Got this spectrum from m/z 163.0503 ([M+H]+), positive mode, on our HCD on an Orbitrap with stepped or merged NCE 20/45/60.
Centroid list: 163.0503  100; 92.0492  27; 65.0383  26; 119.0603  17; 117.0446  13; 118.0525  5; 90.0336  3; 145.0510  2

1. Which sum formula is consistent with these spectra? C8H6N2O2
2. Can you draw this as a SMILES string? O=C(O)c1ccc2nc[nH]c2c1
